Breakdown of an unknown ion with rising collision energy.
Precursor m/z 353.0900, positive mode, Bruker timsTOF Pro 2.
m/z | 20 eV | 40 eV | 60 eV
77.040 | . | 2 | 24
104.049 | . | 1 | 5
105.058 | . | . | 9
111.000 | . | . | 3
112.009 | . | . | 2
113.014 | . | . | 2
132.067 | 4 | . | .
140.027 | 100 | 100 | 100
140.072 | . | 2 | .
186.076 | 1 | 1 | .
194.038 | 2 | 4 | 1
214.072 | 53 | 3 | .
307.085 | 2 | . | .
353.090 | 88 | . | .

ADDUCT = [M+H]+
FRAGMENTS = 214.072 C9H12NO5+, 140.027 C7H7ClN+, 77.040 C6H5+
FORMULA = C16H17ClN2O5
SMILES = O=C(O)C1CN(C(=O)C2CC(=O)N(c3ccccc3Cl)C2)CCO1
